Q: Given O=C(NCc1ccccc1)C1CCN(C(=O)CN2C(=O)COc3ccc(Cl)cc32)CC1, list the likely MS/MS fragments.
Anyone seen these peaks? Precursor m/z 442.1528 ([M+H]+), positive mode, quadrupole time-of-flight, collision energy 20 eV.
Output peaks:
112.076/2
196.016/9
219.150/100
224.011/15
442.154/15
Collision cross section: 198.5
